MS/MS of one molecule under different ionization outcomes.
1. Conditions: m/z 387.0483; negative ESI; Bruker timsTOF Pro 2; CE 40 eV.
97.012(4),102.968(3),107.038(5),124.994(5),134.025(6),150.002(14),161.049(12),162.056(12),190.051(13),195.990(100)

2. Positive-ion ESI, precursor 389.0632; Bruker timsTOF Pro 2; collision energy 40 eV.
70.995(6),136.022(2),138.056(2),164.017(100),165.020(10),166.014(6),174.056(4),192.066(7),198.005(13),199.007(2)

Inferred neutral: 388.0556 from 387.0483 as [M-H]-, 388.0559 from 389.0632 as [M+H]+
formula: C18H16N2O4S2
fragments: from the [M+H]+ precursor, 198.005 C8H8NOS2+; 192.066 C10H10NO3+; 174.056 C10H8NO2+; 164.017 C8H6NOS+; 70.995 C3H3S+
name: N-(1,3-dioxaindan-5-yl)-3-({[2-(furan-2-yl)-1,3-thiazol-4-yl]methyl}sulfanyl)propanamide
smiles: O=C(CCSCc1csc(-c2ccco2)n1)Nc1ccc2c(c1)OCO2
